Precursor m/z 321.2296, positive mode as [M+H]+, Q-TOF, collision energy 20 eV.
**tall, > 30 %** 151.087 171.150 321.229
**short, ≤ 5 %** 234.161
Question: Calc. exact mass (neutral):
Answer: 320.2212
Question: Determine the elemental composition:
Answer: C17H28N4O2
Question: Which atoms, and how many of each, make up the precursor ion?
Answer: C17H29N4O2+
Question: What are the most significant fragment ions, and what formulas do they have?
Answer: 171.150 C9H19N2O+, 151.087 C8H11N2O+
Question: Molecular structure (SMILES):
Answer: Cc1n[nH]c(C(C)C)c1C(=O)N1CCC(N2CCOCC2)C1C
